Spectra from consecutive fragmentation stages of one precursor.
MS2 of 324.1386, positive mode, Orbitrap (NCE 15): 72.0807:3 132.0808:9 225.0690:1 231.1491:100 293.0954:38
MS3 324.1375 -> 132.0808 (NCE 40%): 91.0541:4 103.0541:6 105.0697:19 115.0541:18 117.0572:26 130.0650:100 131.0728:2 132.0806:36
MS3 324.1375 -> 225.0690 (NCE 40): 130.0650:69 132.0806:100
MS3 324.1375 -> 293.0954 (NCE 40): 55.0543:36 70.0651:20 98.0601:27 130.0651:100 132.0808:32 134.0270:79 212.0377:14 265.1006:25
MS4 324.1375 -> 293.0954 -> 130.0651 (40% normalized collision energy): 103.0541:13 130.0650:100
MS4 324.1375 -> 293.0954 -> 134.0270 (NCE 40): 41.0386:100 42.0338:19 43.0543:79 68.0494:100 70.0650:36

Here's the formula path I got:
C15H22N3O3S+ -(C6H12N2O3S)-> C9H10N+
C15H22N3O3S+ -(C5H9NO)-> C10H13N2O2S+
C15H22N3O3S+ -(CH5N)-> C14H17N2O3S+ -(C5H9NO3S)-> C9H8N+
C15H22N3O3S+ -(CH5N)-> C14H17N2O3S+ -(C10H9NO)-> C4H8NO2S+
1. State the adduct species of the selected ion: [M+H]+
2. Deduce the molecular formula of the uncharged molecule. C15H21N3O3S
3. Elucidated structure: CNS(=O)(=O)N1Cc2ccccc2CC1C(=O)N1CCCC1
